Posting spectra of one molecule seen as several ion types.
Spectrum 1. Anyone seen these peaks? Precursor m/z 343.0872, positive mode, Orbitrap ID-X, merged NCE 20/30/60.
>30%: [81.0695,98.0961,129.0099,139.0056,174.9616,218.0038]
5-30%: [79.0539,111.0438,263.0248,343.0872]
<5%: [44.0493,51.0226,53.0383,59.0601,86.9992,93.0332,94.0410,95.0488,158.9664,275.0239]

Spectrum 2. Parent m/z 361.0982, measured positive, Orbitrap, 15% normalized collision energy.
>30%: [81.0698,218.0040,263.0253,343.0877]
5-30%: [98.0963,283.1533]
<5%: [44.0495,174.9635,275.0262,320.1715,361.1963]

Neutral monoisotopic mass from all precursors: 360.0905 from 343.0872 as [M+H-H2O]+, 360.0909 from 361.0982 as [M+H]+.
Formula	C15H21ClN2O4S
Fragments	from the [M+H-H2O]+ precursor, 218.0038 C8H9ClNO2S+, 174.9616 C6H4ClO2S+, 98.0961 C6H12N+, 81.0695 C6H9+, 79.0539 C6H7+
Smiles	CC(NS(=O)(=O)c1ccc(Cl)cc1)C(=O)NCC1(O)CCCC1
